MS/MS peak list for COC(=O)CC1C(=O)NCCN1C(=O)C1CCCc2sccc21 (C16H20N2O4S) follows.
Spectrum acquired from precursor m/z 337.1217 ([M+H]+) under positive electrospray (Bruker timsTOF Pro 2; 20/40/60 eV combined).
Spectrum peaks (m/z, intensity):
# tall [>30%]
137.042
# medium [5-30%]
97.010, 99.056, 103.055, 139.037, 141.066, 173.093, 208.080, 305.096
# short [<5%]
135.026, 145.097
CCS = 174.3
